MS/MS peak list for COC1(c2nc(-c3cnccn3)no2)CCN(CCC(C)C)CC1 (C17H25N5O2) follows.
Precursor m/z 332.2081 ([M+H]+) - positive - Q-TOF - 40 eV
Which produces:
   mass/charge      Abund [%]            ion
       79.0293              6        C4H3N2+
       85.0650              5         C5H9O+
       94.0654              4         C6H8N+
       96.0807              8        C6H10N+
      109.1016              4         C8H13+
      122.0601              5
      128.1075             18       C7H14NO+
      133.0511              7        C6H5N4+
      142.1232              6       C8H16NO+
      146.0718             12        C8H8N3+
      152.1440             27       C10H18N+
      173.0828             54        C9H9N4+
      174.0669             10       C9H8N3O+
      184.1705             84      C11H22NO+
      201.0779            100      C10H9N4O+
      244.1200             29     C12H14N5O+
CCS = 180.6
